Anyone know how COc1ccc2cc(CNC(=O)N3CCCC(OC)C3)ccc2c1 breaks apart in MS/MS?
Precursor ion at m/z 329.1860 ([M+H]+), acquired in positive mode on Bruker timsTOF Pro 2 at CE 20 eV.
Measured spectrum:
84.0814, 11
116.1075, 33
142.0867, 83
171.0809, 100
171.1136, 11
329.1866, 12
